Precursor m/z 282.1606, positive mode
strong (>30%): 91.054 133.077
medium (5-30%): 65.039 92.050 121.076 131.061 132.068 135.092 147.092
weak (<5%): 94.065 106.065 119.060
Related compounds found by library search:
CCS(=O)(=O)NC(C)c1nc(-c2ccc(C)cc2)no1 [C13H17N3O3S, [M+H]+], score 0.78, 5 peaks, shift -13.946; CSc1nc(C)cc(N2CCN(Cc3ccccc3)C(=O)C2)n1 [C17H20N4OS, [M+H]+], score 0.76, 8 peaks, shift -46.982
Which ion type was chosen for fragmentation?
[M+H]+
Which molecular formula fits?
C17H19N3O
Top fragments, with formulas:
133.077 C8H9N2+; 92.050 C6H6N+; 91.054 C7H7+
Output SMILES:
CN1CCN(C(=O)Cc2ccccc2)Cc2cccnc21
MS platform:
Bruker timsTOF Pro 2
Which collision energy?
60 eV
CCS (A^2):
159.2
